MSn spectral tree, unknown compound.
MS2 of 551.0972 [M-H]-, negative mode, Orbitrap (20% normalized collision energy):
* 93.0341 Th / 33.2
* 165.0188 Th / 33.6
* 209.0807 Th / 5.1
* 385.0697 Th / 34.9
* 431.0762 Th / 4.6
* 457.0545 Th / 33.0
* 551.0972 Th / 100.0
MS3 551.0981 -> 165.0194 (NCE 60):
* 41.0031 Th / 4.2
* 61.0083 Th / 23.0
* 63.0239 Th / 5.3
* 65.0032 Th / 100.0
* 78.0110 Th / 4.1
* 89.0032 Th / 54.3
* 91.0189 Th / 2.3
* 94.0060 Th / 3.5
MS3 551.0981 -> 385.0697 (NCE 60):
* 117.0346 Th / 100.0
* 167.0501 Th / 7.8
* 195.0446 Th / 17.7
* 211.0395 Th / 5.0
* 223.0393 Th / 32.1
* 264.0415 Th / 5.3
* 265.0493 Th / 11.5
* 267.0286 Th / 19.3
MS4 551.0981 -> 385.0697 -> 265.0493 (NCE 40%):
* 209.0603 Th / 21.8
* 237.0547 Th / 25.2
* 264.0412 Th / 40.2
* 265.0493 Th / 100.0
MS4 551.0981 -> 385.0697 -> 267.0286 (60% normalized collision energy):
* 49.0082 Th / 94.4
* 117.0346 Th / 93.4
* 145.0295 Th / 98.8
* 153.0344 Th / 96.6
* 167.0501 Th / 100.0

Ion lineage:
C31H19O10- -(C8H6O4)-> C23H13O6- -(C7H4O2)-> C16H9O4-
C31H19O10- -(C8H6O4)-> C23H13O6- -(C8H6O)-> C15H7O5-
- Empirical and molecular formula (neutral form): C31H20O10
- Chemical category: Phenylpropanoids and polyketides > Flavonoids > Biflavonoids and polyflavonoids
- SMILES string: COc1cc(O)c2c(=O)c(-c3c(O)cc(O)c4c(=O)cc(-c5ccc(O)cc5)oc34)c(-c3ccc(O)cc3)oc2c1
